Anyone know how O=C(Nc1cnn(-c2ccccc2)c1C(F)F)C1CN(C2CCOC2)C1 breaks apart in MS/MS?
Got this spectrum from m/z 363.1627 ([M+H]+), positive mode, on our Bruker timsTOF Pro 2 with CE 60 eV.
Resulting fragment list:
1) 72.081 : 30
2) 77.039 : 13
3) 104.050 : 17
4) 116.050 : 14
5) 118.066 : 14
6) 141.045 : 12
7) 143.061 : 15
8) 169.076 : 13
9) 170.072 : 100
10) 190.078 : 34
11) 196.051 : 39
12) 196.087 : 19
CCS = 193.9
